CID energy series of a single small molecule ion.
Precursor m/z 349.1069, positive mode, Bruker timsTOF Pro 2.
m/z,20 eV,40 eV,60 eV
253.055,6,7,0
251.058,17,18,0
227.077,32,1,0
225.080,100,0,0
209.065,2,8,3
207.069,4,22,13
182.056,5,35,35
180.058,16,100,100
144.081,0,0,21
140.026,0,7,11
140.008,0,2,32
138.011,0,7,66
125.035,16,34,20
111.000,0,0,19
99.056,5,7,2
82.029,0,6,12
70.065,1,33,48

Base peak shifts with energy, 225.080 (C11H14ClN2O+) first, then 180.058 (C10H11ClN+) at the top of the ramp.
Adduct: [M+H]+
Fragments: 251.058 C12H12ClN2O2+; 225.080 C11H14ClN2O+; 207.069 C11H12ClN2+; 180.058 C10H11ClN+; 144.081 C10H10N+; 140.026 C7H7ClN+; 138.011 C7H5ClN+; 125.035 C5H5N2O2+
Formula: C16H17ClN4O3
Smiles: c1ccc(Cl)c(N2CCCC(NC(=O)Nc3cc(C)no3)C2=O)c1
